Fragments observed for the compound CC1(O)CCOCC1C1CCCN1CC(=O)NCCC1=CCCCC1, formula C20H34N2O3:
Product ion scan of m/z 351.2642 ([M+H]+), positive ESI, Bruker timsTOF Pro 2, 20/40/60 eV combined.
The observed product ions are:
mz 351.2649 intensity 100
mz 235.1812 intensity 79
mz 82.0652 intensity 42
mz 84.0809 intensity 23
mz 333.2533 intensity 8
mz 180.1385 intensity 4
mz 109.1015 intensity 4
mz 100.0759 intensity 3
mz 81.0700 intensity 3
mz 139.0870 intensity 3
mz 127.0868 intensity 3
mz 79.0544 intensity 2
mz 67.0544 intensity 2
mz 198.1492 intensity 2
Ion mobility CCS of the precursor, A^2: 190.2
